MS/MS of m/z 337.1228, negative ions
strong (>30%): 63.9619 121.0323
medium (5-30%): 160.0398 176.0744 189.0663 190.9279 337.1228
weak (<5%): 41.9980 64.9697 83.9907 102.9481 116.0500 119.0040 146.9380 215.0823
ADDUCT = [M-H]-
FORMULA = C16H22N2O4S
FRAGMENTS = 189.0663 C10H9N2O2-; 176.0744 C7H14NO2S-; 160.0398 C9H6NO2-; 121.0323 C4H9O2S-; 63.9619 O2S-
DIAGNOSTIC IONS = 41.9980 = cyanate
SMILES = CC(C)CS(=O)(=O)C1CN(C(=O)CNC(=O)c2ccccc2)C1
INSTRUMENT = Orbitrap ID-X
COLLISION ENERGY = stepped or merged NCE 15/20/30/60
